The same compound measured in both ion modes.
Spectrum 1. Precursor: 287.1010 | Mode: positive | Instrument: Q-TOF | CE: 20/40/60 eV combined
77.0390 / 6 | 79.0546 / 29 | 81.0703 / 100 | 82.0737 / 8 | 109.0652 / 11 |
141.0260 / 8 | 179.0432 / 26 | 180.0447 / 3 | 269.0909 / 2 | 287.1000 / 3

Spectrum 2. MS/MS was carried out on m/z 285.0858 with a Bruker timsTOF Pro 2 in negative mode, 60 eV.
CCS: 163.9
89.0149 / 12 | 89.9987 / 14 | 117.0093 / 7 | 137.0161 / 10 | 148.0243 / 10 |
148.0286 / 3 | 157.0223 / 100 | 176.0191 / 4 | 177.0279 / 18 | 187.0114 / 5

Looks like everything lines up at 286.0937 from 287.1010 as [M+H]+, 286.0931 from 285.0858 as [M-H]- neutral.
1. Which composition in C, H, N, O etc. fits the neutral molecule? C13H13F3N2O2
2. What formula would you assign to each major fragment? from the [M-H]- precursor, 177.0279 C6H4F3N2O-; 157.0223 C6H3F2N2O-; 137.0161 C6H2FN2O-; 89.9987 C5NO-; 89.0149 C5HN2-
3. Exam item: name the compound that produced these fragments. N-[2-oxo-5-(trifluoromethyl)-1,2-dihydropyridin-3-yl]cyclohex-3-ene-1-carboxamide
4. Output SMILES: O=C(Nc1cc(C(F)(F)F)c[nH]c1=O)C1CC=CCC1
